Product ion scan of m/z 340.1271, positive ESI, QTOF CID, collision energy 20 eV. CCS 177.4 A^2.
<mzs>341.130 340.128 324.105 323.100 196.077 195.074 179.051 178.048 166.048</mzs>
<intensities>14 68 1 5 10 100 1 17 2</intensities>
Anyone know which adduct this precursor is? [M+H]+. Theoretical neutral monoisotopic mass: 339.1195. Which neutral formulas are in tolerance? C16H16F3N3O2 (+1.1 ppm), C10H21ClF3N3O4 (+7.5 ppm), C16H22ClN3OS (+7.7 ppm); 65 CHNOPSFCl formulas within 10 ppm. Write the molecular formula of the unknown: C16H16F3N3O2. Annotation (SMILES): NC(=O)C1CN(Cc2cc(-c3ccccc3)on2)CC1C(F)(F)F.
